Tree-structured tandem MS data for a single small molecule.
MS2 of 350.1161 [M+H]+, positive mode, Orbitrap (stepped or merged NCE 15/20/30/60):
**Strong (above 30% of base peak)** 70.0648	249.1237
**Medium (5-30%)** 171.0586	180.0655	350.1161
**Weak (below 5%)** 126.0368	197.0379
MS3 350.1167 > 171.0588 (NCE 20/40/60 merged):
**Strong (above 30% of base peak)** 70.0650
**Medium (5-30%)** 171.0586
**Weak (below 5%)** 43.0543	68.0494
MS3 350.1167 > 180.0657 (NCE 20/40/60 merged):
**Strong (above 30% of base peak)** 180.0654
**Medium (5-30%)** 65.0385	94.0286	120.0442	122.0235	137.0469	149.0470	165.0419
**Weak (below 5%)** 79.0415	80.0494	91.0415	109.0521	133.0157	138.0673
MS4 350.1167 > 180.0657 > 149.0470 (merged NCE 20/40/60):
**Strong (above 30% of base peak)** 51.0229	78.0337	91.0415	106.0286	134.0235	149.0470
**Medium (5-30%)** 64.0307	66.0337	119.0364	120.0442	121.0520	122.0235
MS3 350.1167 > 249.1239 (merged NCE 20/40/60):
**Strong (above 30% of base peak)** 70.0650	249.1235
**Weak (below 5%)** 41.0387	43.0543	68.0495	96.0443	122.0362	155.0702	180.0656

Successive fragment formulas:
C16H20N3O4S+ -(C9H9NO3)-> C7H11N2OS+
C16H20N3O4S+ -(C7H10N2OS)-> C9H10NO3+ -(CH3O)-> C8H7NO2+
C16H20N3O4S+ -(C3H3NOS)-> C13H17N2O3+
1. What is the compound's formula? C16H19N3O4S
2. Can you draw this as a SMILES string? COc1cc(NC(=O)N2CCC(Oc3nccs3)C2)cc(OC)c1
